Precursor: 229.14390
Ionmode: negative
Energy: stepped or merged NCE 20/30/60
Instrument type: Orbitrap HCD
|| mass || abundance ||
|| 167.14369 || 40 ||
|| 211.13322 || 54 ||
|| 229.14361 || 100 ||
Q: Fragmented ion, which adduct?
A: [M-H]-
Q: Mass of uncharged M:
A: 230.1518
Q: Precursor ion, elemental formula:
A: C12H21O4-
Q: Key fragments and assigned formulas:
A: 211.13322 C12H19O3-; 167.14369 C11H19O-
Q: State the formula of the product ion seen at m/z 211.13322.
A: C12H19O3-
Q: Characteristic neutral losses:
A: H2O (water) to 211.13322
Q: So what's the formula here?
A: C12H22O4
Q: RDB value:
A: 2
Q: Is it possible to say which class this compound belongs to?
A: Fatty Acyls / Fatty acids and conjugates
Q: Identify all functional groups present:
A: carboxylic acid; long alkyl chain
Q: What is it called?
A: Dodecanedioic acid
Q: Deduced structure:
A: O=C(O)CCCCCCCCCCC(=O)O
